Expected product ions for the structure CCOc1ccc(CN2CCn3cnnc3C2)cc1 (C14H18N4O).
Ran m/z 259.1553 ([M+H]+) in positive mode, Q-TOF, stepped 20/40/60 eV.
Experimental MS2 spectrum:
peak 77.038 17 | peak 79.054 4 | peak 96.056 2 | peak 107.049 100 | peak 135.081 23 | peak 137.083 5 | peak 259.156 80
CCS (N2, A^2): 166.5
